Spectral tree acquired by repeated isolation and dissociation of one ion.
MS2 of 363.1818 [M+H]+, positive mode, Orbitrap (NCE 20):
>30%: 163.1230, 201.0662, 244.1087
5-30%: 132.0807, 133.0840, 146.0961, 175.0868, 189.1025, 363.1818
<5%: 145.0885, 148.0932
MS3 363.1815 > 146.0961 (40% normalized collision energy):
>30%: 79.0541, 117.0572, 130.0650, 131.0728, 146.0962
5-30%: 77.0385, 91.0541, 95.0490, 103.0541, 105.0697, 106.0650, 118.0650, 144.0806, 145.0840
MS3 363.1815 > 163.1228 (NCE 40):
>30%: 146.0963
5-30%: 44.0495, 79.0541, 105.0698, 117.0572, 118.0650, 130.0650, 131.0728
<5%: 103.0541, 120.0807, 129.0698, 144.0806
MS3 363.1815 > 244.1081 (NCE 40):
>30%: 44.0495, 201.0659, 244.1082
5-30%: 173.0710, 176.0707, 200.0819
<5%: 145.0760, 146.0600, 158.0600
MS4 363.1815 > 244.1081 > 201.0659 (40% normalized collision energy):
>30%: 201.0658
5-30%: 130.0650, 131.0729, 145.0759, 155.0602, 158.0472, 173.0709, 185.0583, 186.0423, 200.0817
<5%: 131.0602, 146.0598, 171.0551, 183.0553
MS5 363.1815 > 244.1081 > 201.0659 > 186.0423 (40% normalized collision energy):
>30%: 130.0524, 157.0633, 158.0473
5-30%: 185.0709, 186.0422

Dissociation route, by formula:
C21H23N4O2+ -(C11H11N3O2)-> C10H12N+
C21H23N4O2+ -(C11H8N2O2)-> C10H15N2+
C21H23N4O2+ -(C8H9N)-> C13H14N3O2+ -(C2H5N)-> C11H9N2O2+ -(CH3)-> C10H6N2O2+
{"formula": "C21H22N4O2", "smiles": "C1Cc2ccccc2N1CCNC(=O)Nc1ccc2ccc(=O)n(C)c2c1"}
